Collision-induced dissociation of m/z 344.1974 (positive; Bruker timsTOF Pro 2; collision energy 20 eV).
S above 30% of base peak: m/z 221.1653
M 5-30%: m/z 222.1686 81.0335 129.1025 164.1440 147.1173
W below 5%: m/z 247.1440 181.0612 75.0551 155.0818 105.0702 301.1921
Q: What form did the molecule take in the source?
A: [M+H]+
Q: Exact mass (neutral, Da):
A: 343.1896
Q: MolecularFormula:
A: C19H25N3O3
Q: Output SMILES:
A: Cc1ccccc1C(C)(C)CNC(=O)CNC(=O)NCc1ccco1
